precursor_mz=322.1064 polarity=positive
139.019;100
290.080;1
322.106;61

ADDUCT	[M+H]+
FORMULA	C14H15F4NO3
GROUPS	amide, phenol, methoxy, benzene ring, piperidine, trifluoromethyl, aryl fluoride
SMILES	c1(C(=O)N2CCCC(OC)(C(F)(F)F)C2)cccc(O)c1F
INSTRUMENT	Bruker timsTOF Pro 2
COLLISION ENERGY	20 eV
CCS	162.5
